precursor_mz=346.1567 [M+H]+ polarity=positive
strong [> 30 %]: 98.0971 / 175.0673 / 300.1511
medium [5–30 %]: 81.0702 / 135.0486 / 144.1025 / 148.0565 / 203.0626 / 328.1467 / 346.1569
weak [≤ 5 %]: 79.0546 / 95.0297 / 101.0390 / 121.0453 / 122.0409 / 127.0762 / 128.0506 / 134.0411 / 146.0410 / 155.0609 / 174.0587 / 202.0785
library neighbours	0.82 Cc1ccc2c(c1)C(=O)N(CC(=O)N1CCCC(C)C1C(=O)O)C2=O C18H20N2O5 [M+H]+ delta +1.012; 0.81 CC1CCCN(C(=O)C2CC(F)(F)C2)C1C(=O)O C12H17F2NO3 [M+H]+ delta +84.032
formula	C18H20FN3O3
fragments	300.1511 C17H19FN3O+, 175.0673 C10H8FN2+, 98.0971 C6H12N+
neutral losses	CH2O2 (formic acid (or H2O + CO)) to 300.1511
smiles	O=C(Cc1ccn(-c2ccc(F)cc2)n1)NC1(C(=O)O)CCCCC1
instrument	Bruker timsTOF Pro 2
collision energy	stepped 20/40/60 eV
ccs	183.1
